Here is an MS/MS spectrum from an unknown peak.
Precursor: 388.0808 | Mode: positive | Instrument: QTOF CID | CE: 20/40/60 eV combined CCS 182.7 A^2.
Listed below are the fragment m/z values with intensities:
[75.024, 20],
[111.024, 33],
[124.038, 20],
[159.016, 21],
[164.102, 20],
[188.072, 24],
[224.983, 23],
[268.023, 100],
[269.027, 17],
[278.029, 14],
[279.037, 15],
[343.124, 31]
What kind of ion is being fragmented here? [M+H]+
Which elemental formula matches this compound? C17H16F3NO4S
What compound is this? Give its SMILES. O=S(=O)(c1ccccc1OC(F)(F)F)N1CCOCC1c1ccccc1
